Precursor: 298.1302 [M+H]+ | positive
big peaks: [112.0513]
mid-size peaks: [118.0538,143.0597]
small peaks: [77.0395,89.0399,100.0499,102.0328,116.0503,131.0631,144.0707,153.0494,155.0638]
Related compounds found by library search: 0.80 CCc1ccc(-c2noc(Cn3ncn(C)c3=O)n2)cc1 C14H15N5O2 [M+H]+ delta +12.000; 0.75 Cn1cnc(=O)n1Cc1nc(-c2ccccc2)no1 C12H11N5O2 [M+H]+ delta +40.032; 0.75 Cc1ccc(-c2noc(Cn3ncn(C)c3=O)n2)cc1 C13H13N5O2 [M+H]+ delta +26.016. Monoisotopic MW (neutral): 297.1226. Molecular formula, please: C15H15N5O2. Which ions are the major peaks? 131.0631 C8H7N2+; 118.0538 C7H6N2+; 112.0513 C4H6N3O+. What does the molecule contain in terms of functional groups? amide; nitrile; benzene ring. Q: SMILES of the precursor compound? n1(C)cnn(CC(=O)N(c2ccc(C#N)cc2)C2CC2)c1=O. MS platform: Bruker timsTOF Pro 2. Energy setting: 60 eV. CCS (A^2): 172.0.
